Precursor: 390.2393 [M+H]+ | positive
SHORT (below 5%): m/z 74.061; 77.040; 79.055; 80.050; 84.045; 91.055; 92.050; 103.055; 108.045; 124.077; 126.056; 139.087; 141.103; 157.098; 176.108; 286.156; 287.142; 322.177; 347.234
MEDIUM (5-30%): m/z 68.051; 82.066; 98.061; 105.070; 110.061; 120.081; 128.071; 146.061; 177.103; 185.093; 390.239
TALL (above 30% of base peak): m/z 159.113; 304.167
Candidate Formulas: C21H31N3O4 (+1.5 ppm), C19H33F2N3OS (+2.0 ppm), C20H36ClNO4 (-3.2 ppm), C24H33ClFN (+8.9 ppm); 42 CHNOPSFCl formulas within 10 ppm
Formula: C21H31N3O4
Fragments: 304.167 C16H22N3O3+; 159.113 C7H15N2O2+; 120.081 C8H10N+
Groups: amide, alcohol, urea, benzene ring, pyrrolidine
Smiles: CNC(=O)CC1CN(C(=O)NCc2cccc(COC3CCCC3)c2)CC1O
Instrument: Bruker timsTOF Pro 2
Collision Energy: 20/40/60 eV combined
Ccs: 192.4
